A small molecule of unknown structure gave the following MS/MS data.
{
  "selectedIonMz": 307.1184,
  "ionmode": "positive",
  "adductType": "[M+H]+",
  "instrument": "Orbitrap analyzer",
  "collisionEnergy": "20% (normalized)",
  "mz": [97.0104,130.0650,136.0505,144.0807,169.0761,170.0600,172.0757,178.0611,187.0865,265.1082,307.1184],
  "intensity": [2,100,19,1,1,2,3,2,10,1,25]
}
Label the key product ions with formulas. 136.0505 C6H6N3O+, 130.0650 C9H8N+
Which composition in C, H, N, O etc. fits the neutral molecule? C17H14N4O2
Index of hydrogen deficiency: 13
Annotated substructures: benzene ring; pyridine; indole
Deduced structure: O=c1ccc(-c2noc(CCc3c[nH]c4ccccc34)n2)c[nH]1
Record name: 5-{5-[2-(1H-INDOL-3-YL)ETHYL]-1,2,4-OXADIAZOL-3-YL}-1,2-DIHYDROPYRIDIN-2-ONE
